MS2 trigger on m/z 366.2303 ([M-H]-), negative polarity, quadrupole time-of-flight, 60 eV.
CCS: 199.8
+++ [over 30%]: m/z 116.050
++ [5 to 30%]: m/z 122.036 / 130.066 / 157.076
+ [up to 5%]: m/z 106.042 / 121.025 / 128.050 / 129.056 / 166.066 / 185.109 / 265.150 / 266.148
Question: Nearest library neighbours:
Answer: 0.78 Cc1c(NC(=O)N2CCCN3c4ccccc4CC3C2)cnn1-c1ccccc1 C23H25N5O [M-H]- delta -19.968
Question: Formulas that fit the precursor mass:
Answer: C21H29N5O (+1.0 ppm), C20H34ClN3O (-4.0 ppm), C17H37NO5S (-4.5 ppm), C21H34FNOS (+8.3 ppm); 23 CHNOPSFCl formulas within 10 ppm
Question: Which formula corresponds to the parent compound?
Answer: C21H29N5O
Question: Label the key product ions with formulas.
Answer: 157.076 C10H9N2-, 130.066 C9H8N-, 122.036 C5H4N3O-, 116.050 C8H6N-, 106.042 C5H4N3-
Question: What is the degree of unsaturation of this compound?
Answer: 10
Question: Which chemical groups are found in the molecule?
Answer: aniline nitrogen; urea; benzene ring; pyrazole
Question: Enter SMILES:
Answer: C12Cc3ccccc3N1CCCN(C(=O)Nc1cnn(C(C)CC)c1C)C2
